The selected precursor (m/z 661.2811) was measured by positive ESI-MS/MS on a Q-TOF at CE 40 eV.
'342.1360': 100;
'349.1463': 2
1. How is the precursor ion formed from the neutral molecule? [2M+Na]+
2. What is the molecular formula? C15H21N5OS
